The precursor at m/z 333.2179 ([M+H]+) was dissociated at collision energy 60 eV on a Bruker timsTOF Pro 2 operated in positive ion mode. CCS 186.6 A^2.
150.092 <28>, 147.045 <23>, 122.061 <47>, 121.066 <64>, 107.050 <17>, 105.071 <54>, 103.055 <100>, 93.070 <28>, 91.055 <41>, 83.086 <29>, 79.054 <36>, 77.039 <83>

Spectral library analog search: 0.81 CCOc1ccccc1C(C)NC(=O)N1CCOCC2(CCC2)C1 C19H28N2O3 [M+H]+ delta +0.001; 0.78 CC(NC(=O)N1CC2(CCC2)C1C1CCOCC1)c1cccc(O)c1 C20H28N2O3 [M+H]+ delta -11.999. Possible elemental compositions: C16H29FN2O4 (-1.5 ppm), C19H28N2O3 (+1.9 ppm), C17H33O4P (-3.1 ppm), C19H28F4 (-6.3 ppm); 19 CHNOPSFCl formulas within 10 ppm. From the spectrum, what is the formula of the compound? C19H28N2O3. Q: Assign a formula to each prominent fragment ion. 150.092 C9H12NO+, 121.066 C8H9O+, 105.071 C8H9+, 103.055 C8H7+, 91.055 C7H7+, 83.086 C6H11+, 79.054 C6H7+, 77.039 C6H5+. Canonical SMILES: c1cccc(OCC)c1C(CC(=O)NC1CCCCC1)NC(C)=O.
